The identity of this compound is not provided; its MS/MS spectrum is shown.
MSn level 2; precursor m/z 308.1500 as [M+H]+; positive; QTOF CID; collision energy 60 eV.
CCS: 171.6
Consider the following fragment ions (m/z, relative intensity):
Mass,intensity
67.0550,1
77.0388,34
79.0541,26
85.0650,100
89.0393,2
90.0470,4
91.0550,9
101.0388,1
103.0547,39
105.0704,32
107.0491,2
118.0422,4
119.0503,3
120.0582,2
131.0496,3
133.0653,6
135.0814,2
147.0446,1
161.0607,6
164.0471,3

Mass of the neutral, [M+H]+ basis: 308.1500 - 1.0073 = 307.1427 Da
Only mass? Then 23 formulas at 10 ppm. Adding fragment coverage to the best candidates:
C16H21NO5 +2.4 ppm, 100%
C14H18FN5O2 -5.6 ppm, 100%
C15H22N3O2P -7.3 ppm, 100%
Tie-break: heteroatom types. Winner C16H21NO5 (+2.4 ppm, RDBE 7); runner-up C14H18FN5O2 needs more element kinds.
Candidate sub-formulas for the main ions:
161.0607 C10H9O2+, loss of C6H13NO3
105.0704 C8H9+, loss of C8H13NO5
103.0547 C8H7+, loss of C8H15NO5
91.0550 C7H7+, loss of C9H15NO5; benzyl/tropylium
85.0650 C5H9O+, loss of C11H13NO4
79.0541 C6H7+, loss of C10H15NO5
77.0388 C6H5+, loss of C10H17NO5; phenyl
The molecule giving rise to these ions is COc1cc(C(=O)O)ccc1CCNC(=O)C1(C)CCCO1 (C16H21NO5).
No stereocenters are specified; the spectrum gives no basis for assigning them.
